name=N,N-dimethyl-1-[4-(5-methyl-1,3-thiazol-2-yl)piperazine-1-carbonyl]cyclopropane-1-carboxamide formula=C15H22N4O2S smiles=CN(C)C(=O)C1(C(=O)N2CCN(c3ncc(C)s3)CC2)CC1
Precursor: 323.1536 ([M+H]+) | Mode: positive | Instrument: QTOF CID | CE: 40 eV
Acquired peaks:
strong (>30%): 72.045 97.029 140.071 166.045 181.068 210.070 260.086
medium (5-30%): 115.033 127.033 141.050 146.061 152.071 164.072 168.061 232.091 278.096
CCS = 167.4
